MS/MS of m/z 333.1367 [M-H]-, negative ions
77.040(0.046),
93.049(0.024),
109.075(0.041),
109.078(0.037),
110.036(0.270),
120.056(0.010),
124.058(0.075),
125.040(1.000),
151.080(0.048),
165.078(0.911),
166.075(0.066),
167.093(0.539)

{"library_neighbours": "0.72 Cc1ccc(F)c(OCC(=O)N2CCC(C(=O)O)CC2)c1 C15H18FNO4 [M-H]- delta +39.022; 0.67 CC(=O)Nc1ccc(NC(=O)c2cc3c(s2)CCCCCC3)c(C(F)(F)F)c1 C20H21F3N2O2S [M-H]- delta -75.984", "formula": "C16H19FN4O3", "precursor_ion": "C16H18FN4O3-", "smiles": "Cc1ccc(F)c(OCC(=O)N2CCC(c3nc(=O)[nH][nH]3)CC2)c1", "name": "5-{1-[2-(2-fluoro-5-methylphenoxy)acetyl]piperidin-4-yl}-2,3-dihydro-1H-1,2,4-triazol-3-one", "instrument": "Bruker timsTOF Pro 2", "collision_energy": "60 eV", "ccs": "203.1"}
